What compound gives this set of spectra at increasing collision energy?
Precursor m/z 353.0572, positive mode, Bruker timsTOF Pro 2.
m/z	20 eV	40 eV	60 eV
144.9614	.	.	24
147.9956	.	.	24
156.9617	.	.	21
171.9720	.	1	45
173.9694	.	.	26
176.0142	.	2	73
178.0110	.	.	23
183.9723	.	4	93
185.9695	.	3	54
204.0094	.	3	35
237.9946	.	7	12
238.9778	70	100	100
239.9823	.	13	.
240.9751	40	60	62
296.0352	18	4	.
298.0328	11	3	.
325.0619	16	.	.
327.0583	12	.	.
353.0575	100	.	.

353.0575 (C15H15Cl2N4O2+) rules the low-energy spectrum, and 238.9778 (C10H5Cl2N2O+) rules the high-energy one.
What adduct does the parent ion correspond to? [M+H]+. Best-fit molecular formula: C15H14Cl2N4O2. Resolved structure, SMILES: CC1CN(C(=O)c2cn(-c3ccc(Cl)c(Cl)c3)cn2)CC(=O)N1.
